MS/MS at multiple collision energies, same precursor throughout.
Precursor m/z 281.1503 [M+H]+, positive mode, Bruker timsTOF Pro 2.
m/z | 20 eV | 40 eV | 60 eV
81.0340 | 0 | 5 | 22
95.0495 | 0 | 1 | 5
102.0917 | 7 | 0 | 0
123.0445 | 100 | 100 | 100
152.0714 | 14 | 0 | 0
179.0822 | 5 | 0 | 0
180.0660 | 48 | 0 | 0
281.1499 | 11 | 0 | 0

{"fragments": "180.0660 C9H10NO3+; 152.0714 C8H10NO2+; 123.0445 C7H7O2+; 81.0340 C5H5O+", "formula": "C14H20N2O4", "smiles": "Cc1cc(C(=O)NCC(=O)NC2(C)CCOC2)c(C)o1"}
